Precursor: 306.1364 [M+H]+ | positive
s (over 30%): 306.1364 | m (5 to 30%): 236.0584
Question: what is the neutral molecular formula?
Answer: C16H20ClN3O
Question: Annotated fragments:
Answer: 236.0584 C11H11ClN3O+
Question: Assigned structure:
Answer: Cc1c(Cl)cccc1-n1ccnc(NCCC(C)C)c1=O
Question: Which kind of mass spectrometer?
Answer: Orbitrap ID-X
Question: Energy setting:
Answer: NCE 20%
